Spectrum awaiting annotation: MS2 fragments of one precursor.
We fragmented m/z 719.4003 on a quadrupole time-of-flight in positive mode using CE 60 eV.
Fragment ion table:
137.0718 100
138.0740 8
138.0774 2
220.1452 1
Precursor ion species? [2M+H]+
Which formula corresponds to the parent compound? C18H25N5O3
List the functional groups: amide; piperidine; pyrazole
Proposed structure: o1c(C2CCCO2)nnc1C1CCCCN1C(=O)c1cn(C)nc1CC
What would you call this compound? 1-(3-ethyl-1-methyl-1H-pyrazole-4-carbonyl)-2-{5-[(2R)-oxolan-2-yl]-1,3,4-oxadiazol-2-yl}piperidine
